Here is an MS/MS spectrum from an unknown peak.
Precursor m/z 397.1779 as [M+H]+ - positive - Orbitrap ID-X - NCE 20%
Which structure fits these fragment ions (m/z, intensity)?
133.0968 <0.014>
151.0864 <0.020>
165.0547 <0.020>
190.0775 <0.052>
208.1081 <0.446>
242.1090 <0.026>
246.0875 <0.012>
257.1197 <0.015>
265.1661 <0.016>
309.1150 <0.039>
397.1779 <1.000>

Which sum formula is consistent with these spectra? C20H21FN6O2. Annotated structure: Cn1c(N2CCC(Nc3nccc(-c4ccccc4F)n3)C2)cc(=O)n(C)c1=O.
